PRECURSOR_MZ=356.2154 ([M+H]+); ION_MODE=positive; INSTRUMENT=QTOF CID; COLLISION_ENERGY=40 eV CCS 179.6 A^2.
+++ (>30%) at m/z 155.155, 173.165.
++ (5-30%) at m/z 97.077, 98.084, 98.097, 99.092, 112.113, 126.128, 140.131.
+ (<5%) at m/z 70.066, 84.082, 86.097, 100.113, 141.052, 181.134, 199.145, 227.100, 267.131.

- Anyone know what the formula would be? C18H27F2N3O2
- Compound: N-[2-(2,5-difluorophenyl)ethyl]-4-(2-hydroxy-2-methylpropyl)-2-methylpiperazine-1-carboxamide
- Putative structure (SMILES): CC1CN(CC(C)(C)O)CCN1C(=O)NCCc1cc(F)ccc1F
